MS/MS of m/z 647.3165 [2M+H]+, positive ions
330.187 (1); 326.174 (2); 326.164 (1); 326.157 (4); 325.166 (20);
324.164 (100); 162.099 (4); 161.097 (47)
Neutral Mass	323.1555
Formula	C17H25NO3S
Precursor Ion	C34H51N2O6S2+
Fragments	324.164 C17H26NO3S+; 161.097 C11H13O+
Smiles	CC(C)(C)c1ccc(C(=O)NCC2(CS(C)(=O)=O)CC2)cc1
Name	4-tert-butyl-N-{[1-(methanesulfonylmethyl)cyclopropyl]methyl}benzamide
Instrument	Bruker timsTOF Pro 2
Collision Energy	20/40/60 eV combined
Ccs	251.2
